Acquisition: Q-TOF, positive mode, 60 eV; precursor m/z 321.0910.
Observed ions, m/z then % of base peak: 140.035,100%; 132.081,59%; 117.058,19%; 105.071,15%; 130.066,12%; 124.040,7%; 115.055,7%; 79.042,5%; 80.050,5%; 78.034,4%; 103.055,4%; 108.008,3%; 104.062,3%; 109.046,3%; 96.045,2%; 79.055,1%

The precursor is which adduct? [M+H]+
What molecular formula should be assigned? C15H16N2O4S
Top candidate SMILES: OC(=O)c1cc(S(=O)(=O)N2CCc3ccccc3C2)cn1C
